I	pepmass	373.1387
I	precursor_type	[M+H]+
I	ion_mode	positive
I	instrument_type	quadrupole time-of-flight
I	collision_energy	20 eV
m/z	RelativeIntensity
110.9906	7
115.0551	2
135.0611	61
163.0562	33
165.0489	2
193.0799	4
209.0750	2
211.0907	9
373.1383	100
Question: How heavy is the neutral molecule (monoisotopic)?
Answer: 372.1308
Question: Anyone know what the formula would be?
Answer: C20H21FN2O2S
Question: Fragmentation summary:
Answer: 193.0799 C10H13N2S+, 163.0562 C10H8FO+, 135.0611 C9H8F+
Question: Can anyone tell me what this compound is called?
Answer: 1-[1-(4-fluorophenyl)cyclopropanecarbonyl]-4-(thiophene-3-carbonyl)-1,4-diazepane
Question: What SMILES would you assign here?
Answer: c1cc(F)ccc1C1(C(=O)N2CCCN(C(=O)c3ccsc3)CC2)CC1
